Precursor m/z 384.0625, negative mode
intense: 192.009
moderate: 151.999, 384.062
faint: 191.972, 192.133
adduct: [M-H]-
formula: C16H14F3N3O3S
precursor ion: C16H13F3N3O3S-
rdbe: 10
smiles: Cc1cc(CNC(=O)CC2Sc3ccc(C(F)(F)F)cc3NC2=O)no1
instrument: Bruker timsTOF Pro 2
collision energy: 20 eV
ccs: 182.2
